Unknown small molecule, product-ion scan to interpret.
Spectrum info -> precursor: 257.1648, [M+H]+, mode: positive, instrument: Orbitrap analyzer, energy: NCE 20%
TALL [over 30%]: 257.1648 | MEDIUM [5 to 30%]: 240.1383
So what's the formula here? C16H20N2O. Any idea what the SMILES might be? CC1=CC2Cc3[nH]c(=O)ccc3C3(C1)NCCCC23. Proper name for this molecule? huperzine b.
